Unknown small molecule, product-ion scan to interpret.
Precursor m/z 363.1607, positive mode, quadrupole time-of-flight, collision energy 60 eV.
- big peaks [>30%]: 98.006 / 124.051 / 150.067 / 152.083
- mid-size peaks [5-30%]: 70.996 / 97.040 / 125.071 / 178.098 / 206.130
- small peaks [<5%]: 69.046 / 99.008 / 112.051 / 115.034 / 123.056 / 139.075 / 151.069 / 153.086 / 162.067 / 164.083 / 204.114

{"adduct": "[M+H]+", "formula": "C16H22N6O2S", "rdbe": "9", "smiles": "n1ccn(CC)c(=O)c1N1CCC(NC(=O)NCc2cscn2)CC1"}
